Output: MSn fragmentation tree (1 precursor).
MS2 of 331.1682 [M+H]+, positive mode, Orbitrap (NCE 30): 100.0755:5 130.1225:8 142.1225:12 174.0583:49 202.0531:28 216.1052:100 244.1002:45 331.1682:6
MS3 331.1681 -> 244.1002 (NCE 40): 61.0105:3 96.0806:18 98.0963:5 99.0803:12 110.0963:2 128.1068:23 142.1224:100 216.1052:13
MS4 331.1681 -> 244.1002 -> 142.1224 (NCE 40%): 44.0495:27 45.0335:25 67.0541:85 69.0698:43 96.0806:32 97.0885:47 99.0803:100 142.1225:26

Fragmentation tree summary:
C15H27N2O4S+ -(C4H9NO)-> C11H18NO3S+ -(C3H2O2S)-> C8H16NO+
Provide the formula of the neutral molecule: C15H26N2O4S. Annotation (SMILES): COC1CN(C(=O)CSCC(=O)N2CCOCC2)CCC1C.
